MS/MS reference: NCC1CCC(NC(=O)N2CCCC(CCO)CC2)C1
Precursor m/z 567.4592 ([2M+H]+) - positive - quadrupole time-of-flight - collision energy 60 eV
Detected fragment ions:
141.102 (512), 144.139 (999), 170.116 (37), 187.145 (53)
